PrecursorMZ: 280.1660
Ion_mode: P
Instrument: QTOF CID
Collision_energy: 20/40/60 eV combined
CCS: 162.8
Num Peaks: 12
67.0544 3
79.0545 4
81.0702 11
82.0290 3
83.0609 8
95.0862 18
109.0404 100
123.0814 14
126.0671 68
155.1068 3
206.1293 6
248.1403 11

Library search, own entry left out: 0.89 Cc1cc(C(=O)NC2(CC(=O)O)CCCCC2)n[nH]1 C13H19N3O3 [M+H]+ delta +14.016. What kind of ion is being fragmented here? [M+H]+. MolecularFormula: C14H21N3O3. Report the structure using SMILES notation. COC(=O)CC1(NC(=O)c2cnn(C)c2)CCCCC1.
